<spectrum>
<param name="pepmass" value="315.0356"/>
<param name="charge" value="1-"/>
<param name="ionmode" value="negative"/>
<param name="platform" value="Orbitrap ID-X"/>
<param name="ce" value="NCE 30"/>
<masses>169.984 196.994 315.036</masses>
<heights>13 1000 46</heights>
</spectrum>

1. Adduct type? [M-H]-
2. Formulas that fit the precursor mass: C12H12O10 (-0.5 ppm), C8H8F4N4O5 (-0.7 ppm), C12H11F2N2O4P (+1.3 ppm), C16H13ClN2OS (-2.6 ppm), C7H12F4O9 (+3.6 ppm); 43 CHNOPSFCl formulas within 5 ppm
3. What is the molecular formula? C16H13ClN2OS
4. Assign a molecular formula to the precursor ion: C16H12ClN2OS-
5. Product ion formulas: 196.994 C8H6ClN2S-
6. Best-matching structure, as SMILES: Cc1cc2sc(NC(=O)Cc3ccccc3)nc2cc1Cl
